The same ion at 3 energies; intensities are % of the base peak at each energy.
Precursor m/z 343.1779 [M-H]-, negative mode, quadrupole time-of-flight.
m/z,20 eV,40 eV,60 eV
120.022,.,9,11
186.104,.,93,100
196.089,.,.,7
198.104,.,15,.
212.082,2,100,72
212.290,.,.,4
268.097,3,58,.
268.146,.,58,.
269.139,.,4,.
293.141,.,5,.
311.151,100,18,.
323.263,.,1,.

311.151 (C17H19N4O2-) is most intense at low collision energy but is overtaken by 186.104 (C11H12N3-) at high collision energy.
1. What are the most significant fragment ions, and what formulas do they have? 311.151 C17H19N4O2-, 268.146 C16H18N3O-, 212.082 C12H10N3O-, 198.104 C12H12N3-, 186.104 C11H12N3-
2. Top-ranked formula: C18H24N4O3
3. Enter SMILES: COC(=O)NC(C(=O)Nc1cc(-c2cc(C)cc(C)c2)n[nH]1)C(C)C
